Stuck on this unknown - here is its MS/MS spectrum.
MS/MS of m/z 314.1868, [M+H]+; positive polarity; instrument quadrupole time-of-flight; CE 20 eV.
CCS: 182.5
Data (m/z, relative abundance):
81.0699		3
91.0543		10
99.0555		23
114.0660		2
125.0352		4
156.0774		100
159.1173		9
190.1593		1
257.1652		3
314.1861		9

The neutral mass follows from [M+H]+ as 314.1868 - 1.0073 = 313.1795 Da.
26 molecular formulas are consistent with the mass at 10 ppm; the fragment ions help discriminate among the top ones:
C18H23N3O2 +1.6 ppm, 100%
C15H24FN3O3 -2.1 ppm, 100%
C13H24ClN7 +4.3 ppm, 82%
C15H27N3O2S -9.2 ppm, 98%
Coverage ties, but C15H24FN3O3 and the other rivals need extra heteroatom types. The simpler C18H23N3O2 is right (+1.6 ppm; RDBE 9).
Identify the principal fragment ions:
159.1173 C12H15+, loss of C6H9N3O2
156.0774 C6H10N3O2+, loss of C12H14
125.0352 C5H5N2O2+, loss of C13H19N
99.0555 C4H7N2O+, loss of C14H17NO
91.0543 C7H7+, loss of C11H17N3O2; benzyl/tropylium
81.0699 C6H9+, loss of C12H15N3O2
Structural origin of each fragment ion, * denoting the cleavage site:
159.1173 *C1CCC(c2ccccc2)CC1
156.0774 *N(C)C(=O)Nc1cc(C)on1
125.0352 *C(=O)Nc1cc(C)on1
99.0555 *Nc1cc(C)on1
The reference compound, N(C)(C(=O)Nc1cc(C)on1)C1CCC(c2ccccc2)CC1, has the formula C18H23N3O2.
